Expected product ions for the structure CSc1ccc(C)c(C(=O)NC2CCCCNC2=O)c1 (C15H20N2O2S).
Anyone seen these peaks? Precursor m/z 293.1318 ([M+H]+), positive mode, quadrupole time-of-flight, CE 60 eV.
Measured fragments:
strong (>30%): 122.019 [C7H6S+] 137.043 [C8H9S+] 91.055 [C7H7+] 121.011 [C7H5S+] 104.063 78.046 [C6H6+]
medium (5-30%): 97.012 77.039 [C6H5+] 103.055 [C8H7+] 89.039 [C7H5+] 93.070 [C7H9+] 109.011 90.046 [C7H6+] 135.028 [C8H7S+]
weak (<5%): 165.037 [C9H9OS+]
Ion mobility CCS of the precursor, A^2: 170.8
